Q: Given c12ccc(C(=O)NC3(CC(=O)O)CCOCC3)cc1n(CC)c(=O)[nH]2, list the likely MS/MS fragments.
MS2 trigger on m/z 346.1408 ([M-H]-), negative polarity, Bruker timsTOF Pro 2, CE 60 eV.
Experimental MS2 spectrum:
```
	132.032,0.365
	133.040,1.000
	159.056,0.058
	160.064,0.053
	161.072,0.356
	176.046,0.074
	187.088,0.066
	256.110,0.059
```
Collision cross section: 186.5
